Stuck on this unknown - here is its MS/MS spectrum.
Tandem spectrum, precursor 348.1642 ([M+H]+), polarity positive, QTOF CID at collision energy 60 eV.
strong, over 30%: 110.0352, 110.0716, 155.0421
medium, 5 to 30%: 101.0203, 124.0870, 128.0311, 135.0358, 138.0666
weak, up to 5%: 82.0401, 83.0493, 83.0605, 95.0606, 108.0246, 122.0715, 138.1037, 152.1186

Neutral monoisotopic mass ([M+H]+): 348.1642 - 1.0073 = 347.1569 Da
Formula: C17H19F2N5O, +3.3 ppm, RDBE 10 (one of 48 candidates at 10 ppm).
How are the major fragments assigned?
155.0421 C7H5F2N2+, loss of C10H15N3O
138.0666 C6H8N3O+, loss of C11H12F2N2
135.0358 C7H4FN2+, loss of C10H16FN3O
124.0870 C6H10N3+, loss of C11H10F2N2O
110.0716 C5H8N3+, loss of C12H12F2N2O
110.0352 C4H4N3O+, loss of C13H16F2N2
83.0605 C4H7N2+, loss of C13H13F2N3O
83.0493 C5H7O+, loss of C12H13F2N5
82.0401 C3H4N3+, loss of C14H16F2N2O
Conclusion: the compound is CCn1cc(NC(=O)C(C(C)C)n2cnc3cc(F)c(F)cc32)cn1, formula C17H19F2N5O.
